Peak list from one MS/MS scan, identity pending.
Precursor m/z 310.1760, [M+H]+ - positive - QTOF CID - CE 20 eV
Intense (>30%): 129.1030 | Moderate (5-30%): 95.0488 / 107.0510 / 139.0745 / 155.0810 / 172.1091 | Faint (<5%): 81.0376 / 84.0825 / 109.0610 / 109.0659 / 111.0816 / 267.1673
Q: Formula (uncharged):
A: C15H23N3O4
Q: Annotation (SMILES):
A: COCCC(NC(=O)NC1CCCCNC1=O)c1ccco1
